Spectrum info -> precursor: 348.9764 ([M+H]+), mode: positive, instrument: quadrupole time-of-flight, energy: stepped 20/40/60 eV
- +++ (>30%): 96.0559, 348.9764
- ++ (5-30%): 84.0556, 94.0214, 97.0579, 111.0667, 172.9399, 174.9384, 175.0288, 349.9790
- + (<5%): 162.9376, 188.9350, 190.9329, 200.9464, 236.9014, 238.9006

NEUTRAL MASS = 347.9692
PRECURSOR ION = C10H11BrFN4O2S+
FRAGMENTS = 172.9399 C6H3BrF+, 111.0667 C4H7N4+, 96.0559 C4H6N3+, 94.0214 C6H3F+, 84.0556 C3H6N3+
FORMULA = C10H10BrFN4O2S
RDBE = 7
GROUPS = sulfonamide; benzene ring; aryl fluoride; aryl bromide
SMILES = O=S(=O)(NCc1ncnn1C)c1c(F)cccc1Br
